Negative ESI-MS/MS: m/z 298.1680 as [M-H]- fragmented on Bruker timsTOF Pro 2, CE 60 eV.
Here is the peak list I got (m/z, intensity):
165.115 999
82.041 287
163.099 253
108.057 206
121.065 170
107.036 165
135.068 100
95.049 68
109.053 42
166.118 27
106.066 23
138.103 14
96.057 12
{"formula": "C16H21N5O", "smiles": "Cc1nc(C2CCCCN2C(=O)c2cc[nH]c2C2CC2)n[nH]1"}
